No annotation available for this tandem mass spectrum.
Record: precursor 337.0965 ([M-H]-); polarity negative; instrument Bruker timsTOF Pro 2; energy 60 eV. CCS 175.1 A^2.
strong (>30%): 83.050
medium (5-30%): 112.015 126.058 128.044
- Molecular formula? C16H19ClN2O4
- Identified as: 4-[2-(2-chlorophenyl)-3-oxopiperazin-1-yl]-2,2-dimethyl-4-oxobutanoic acid
- What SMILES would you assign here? CC(C)(CC(=O)N1CCNC(=O)C1c1ccccc1Cl)C(=O)O
